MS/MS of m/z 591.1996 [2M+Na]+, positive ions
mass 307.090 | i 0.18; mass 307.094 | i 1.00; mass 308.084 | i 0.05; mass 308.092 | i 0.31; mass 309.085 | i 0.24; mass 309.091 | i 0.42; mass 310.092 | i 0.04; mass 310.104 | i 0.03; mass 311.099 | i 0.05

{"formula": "C12H17ClN4O2", "rdbe": "6", "instrument": "Bruker timsTOF Pro 2", "collision_energy": "20 eV", "ccs": "232.9"}
